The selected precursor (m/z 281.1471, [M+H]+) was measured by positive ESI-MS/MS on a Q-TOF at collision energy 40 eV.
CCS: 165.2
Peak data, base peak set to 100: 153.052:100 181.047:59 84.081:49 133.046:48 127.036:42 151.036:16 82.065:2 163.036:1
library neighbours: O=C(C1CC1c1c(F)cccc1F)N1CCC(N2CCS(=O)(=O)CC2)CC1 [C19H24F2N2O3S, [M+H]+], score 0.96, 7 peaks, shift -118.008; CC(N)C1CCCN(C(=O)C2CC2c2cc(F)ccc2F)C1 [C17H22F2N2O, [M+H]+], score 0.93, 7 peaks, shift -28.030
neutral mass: 280.1387
formula: C15H18F2N2O
precursor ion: C15H19F2N2O+
diagnostic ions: 84.081 = tetrahydropyridinium (piperidine type)
smiles: NC1CCCN(C(=O)C2CC2c2cc(F)ccc2F)C1
